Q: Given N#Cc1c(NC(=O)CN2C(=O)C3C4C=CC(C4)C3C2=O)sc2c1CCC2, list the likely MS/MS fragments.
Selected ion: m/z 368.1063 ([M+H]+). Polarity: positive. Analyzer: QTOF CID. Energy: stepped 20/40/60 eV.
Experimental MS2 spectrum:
# peak_mz, Relative intensity, annotation
77.0386, 4, C6H5+
79.0541, 12, C6H7+
82.0289, 12, C4H4NO+
98.0243, 3, C4H4NO2+
108.0448, 18, C6H6NO+
110.0241, 100, C5H4NO2+
165.0481, 3, C8H9N2S+
176.0712, 50, C10H10NO2+
177.0484, 13, C9H9N2S+
178.0328, 4, C9H8NOS+
204.0659, 22, C11H10NO3+
205.0438, 14, C10H9N2OS+
284.0493, 4, C14H10N3O2S+
302.0598, 48, C14H12N3O3S+
304.0590, 5, 
368.1069, 16, C19H18N3O3S+
CCS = 183.3
